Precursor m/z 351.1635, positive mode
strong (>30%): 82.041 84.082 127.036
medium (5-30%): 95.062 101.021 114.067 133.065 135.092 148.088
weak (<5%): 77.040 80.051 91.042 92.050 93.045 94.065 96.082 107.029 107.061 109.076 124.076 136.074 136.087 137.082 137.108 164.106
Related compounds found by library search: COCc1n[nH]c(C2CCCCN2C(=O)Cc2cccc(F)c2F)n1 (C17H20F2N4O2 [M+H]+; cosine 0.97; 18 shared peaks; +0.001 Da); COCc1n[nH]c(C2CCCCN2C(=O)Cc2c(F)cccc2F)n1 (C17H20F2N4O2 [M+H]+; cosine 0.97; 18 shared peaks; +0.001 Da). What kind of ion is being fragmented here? [M+H]+. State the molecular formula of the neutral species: C17H20F2N4O2. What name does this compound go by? 2-(2,5-difluorophenyl)-1-{2-[3-(methoxymethyl)-1H-1,2,4-triazol-5-yl]piperidin-1-yl}ethan-1-one. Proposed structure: C1(c2nc(COC)n[nH]2)CCCCN1C(=O)Cc1cc(F)ccc1F. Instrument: Bruker timsTOF Pro 2. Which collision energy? 60 eV. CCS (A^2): 178.9.
